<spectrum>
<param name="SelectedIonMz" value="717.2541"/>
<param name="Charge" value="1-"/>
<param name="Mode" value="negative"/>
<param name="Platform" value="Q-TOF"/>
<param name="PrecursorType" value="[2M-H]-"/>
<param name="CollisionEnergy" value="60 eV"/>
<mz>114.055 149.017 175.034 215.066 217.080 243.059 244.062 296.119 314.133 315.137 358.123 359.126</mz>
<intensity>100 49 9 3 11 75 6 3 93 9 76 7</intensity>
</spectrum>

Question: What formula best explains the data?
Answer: C18H21N3O3S
Question: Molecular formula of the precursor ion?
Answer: C36H41N6O6S2-
Question: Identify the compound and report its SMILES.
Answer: O=C(O)C1CCCN1C(=O)C1CCN(c2nc3ccccc3s2)CC1
Question: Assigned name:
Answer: (2R)-1-[1-(1,3-benzothiazol-2-yl)piperidine-4-carbonyl]pyrrolidine-2-carboxylic acid
